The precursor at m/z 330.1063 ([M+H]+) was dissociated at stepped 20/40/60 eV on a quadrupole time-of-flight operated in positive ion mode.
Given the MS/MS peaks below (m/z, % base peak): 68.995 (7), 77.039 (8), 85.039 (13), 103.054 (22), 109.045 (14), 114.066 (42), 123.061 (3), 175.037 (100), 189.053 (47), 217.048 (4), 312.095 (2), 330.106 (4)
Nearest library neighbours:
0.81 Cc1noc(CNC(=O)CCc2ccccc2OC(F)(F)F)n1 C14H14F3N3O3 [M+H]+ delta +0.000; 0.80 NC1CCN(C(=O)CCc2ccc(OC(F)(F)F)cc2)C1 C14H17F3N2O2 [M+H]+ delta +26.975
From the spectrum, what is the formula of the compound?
C14H14F3N3O3
Which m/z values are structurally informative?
77.039 = phenyl
Unsaturation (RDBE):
8
Best-matching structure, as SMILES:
Cc1noc(CNC(=O)CCc2ccc(OC(F)(F)F)cc2)n1
